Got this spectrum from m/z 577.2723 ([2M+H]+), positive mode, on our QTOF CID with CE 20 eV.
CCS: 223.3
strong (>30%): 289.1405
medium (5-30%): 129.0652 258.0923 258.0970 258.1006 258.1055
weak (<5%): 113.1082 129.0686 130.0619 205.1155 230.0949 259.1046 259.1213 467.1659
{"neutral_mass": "288.1335", "formula": "C13H16N6O2", "groups": "amide; imide; urea; benzene ring", "name": "3-methyl-1-{3-[5-(2-methylphenyl)-2H-1,2,3,4-tetrazol-2-yl]propanoyl}urea", "smiles": "C(=O)(NC)NC(=O)CCn1nnc(-c2ccccc2C)n1"}
